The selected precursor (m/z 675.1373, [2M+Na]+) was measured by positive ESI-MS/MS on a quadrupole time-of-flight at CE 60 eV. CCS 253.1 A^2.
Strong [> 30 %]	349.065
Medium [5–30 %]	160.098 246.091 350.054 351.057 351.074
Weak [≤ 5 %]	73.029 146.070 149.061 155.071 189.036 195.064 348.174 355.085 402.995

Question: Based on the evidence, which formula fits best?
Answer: C14H15FN2O4S
Question: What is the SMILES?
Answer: NS(=O)(=O)CCCNC(=O)c1ccc(-c2ccccc2F)o1
